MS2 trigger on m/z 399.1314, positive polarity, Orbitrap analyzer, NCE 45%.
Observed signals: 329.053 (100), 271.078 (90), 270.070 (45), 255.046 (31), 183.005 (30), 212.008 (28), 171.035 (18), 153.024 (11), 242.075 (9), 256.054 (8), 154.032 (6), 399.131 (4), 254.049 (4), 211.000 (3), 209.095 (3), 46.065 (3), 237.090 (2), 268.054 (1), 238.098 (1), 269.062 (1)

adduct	[M+H]+
neutral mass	398.1235
formula	C20H22N4OS2
fragments	329.053 C15H13N4OS2+
smiles	CCCCCSc1nnc2n(-c3ccccc3)c(=O)c3c(C)c(C)sc3n12
